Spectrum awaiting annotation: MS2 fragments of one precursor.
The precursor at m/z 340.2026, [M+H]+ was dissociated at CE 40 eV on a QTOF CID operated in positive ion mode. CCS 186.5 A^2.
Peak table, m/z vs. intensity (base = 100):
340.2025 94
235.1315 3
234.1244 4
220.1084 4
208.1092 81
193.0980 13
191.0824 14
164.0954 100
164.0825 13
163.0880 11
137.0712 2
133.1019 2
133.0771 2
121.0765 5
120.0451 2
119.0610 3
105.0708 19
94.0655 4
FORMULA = C20H25N3O2
SMILES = C1CN(c2cncc(C(=O)NC(C)Cc3ccccc3C)c2)CCO1
